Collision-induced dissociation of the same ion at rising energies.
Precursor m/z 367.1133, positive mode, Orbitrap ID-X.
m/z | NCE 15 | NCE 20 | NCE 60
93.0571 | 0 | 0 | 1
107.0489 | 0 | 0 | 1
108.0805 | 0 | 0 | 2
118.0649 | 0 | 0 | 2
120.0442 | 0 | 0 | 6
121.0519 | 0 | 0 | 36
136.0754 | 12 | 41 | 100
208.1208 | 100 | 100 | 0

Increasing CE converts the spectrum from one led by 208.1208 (C11H16N2O2+) to one led by 136.0754 (C8H10NO+).
{"adduct": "[M+H]+", "fragments": "208.1208 C11H16N2O2+; 136.0754 C8H10NO+; 121.0519 C7H7NO+", "formula": "C17H19FN2O4S", "smiles": "CCNC(=O)CN(c1ccccc1OC)S(=O)(=O)c1ccc(F)cc1"}
